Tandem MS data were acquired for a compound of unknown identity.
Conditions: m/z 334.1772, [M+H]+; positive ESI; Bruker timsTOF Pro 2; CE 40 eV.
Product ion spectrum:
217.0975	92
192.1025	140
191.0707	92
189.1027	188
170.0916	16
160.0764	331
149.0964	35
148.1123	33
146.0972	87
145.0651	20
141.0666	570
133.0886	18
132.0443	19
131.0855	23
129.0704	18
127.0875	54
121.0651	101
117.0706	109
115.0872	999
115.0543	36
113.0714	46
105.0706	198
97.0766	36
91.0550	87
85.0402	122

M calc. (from [M+H]+): 334.1772 - 1.0073 = 333.1699 Da
Mass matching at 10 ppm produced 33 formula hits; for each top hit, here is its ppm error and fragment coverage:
C17H23N3O4 +3.2 ppm, 98%
C15H20FN7O -4.2 ppm, 81%
C11H24N7O3P +6.3 ppm, 80%
C10H20FN9O3 +7.8 ppm, 88%
C13H25FN5O2P -9.2 ppm, 80%
C17H23N3O4 (+3.2 ppm, RDBE 8) gives the best fit to the product ions.
Top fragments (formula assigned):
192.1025 C11H14NO2+, loss of C6H10N2O2
189.1027 C11H13N2O+, loss of C6H11NO3
160.0764 C10H10NO+, loss of C7H14N2O3
141.0666 C6H9N2O2+, loss of C11H15NO2
115.0872 C5H11N2O+, loss of C12H13NO3
105.0706 C8H9+, loss of C9H15N3O4
85.0402 C3H5N2O+, loss of C14H19NO3
Assign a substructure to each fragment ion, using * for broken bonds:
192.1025 *NCC(C)(C(=O)OC)c1ccccc1
141.0666 *C(=O)N1CC(=O)N(CC)C1
115.0872 *N1CC(=O)N(CC)C1
105.0706 *C(*)(C)c1ccccc1
Structure: CCN1CN(C(=O)NCC(C)(C(=O)OC)c2ccccc2)CC1=O (C17H23N3O4).
